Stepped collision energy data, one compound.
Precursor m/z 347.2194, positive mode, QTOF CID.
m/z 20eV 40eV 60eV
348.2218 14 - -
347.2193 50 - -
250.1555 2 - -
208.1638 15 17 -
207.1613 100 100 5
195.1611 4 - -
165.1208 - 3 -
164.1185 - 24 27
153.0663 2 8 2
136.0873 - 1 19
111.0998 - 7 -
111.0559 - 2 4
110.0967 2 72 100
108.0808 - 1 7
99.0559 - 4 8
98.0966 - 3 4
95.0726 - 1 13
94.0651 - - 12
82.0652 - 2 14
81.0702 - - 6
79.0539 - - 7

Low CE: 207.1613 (C11H19N4+) most intense. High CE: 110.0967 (C7H12N+) most intense.
Name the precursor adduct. [M+H]+
Annotated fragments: 207.1613 C11H19N4+, 164.1185 C9H14N3+, 136.0873 C7H10N3+, 110.0967 C7H12N+, 95.0726 C6H9N+, 94.0651 C6H8N+, 82.0652 C5H8N+
Write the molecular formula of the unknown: C17H26N6O2
Give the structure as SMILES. Cc1nc(C)n(CC2CCCN(CCC(=O)Nc3cc(C)on3)C2)n1
